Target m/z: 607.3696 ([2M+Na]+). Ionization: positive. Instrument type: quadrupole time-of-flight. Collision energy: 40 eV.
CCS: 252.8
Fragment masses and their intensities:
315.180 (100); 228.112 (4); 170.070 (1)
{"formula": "C15H24N4O2", "fragments": "315.180 C15H24N4NaO2+, 228.112 C13H14N3O+", "groups": "amide, tertiary amine, morpholine, pyrazole", "smiles": "CC(C)(C(=O)Nc1cc2n(n1)CCCC2)N1CCOCC1"}
